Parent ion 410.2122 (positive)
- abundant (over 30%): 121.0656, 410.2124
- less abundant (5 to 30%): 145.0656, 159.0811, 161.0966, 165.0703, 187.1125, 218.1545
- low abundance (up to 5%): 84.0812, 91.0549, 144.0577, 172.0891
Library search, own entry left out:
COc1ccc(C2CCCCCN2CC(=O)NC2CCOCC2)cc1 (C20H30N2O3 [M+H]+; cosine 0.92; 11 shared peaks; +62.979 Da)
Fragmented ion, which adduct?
[M+H]+
Neutral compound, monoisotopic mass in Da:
409.2035
Best-fit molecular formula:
C20H31N3O4S
Peak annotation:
218.1545 C14H20NO+, 187.1125 C13H15O+, 159.0811 C11H11O+, 145.0656 C10H9O+, 121.0656 C8H9O+
Substructure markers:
91.0549 = benzyl/tropylium
Please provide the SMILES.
COc1ccc(C2CCCCCN2CC(=O)N2CCN(S(C)(=O)=O)CC2)cc1
Can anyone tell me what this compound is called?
1-(4-methanesulfonylpiperazin-1-yl)-2-[2-(4-methoxyphenyl)azepan-1-yl]ethan-1-one
MS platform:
Bruker timsTOF Pro 2
Energy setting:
stepped 20/40/60 eV
CCS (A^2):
194.4
